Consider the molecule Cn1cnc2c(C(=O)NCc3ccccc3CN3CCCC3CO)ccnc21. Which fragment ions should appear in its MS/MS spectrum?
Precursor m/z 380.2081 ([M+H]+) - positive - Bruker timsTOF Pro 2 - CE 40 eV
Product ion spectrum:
peakList <- data.frame(x = c(93.0710, 105.0707, 121.0659, 132.0567, 159.0673, 160.0512, 178.0617, 204.1391, 279.1247),
  i = c(8, 5, 7, 16, 13, 100, 3, 4, 35),
  label = c("C7H9+", "C8H9+", NA, "C7H6N3+", "C8H7N4+", "C8H6N3O+", NA, "C13H18NO+", "C16H15N4O+"))
Ion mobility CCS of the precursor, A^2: 191.6
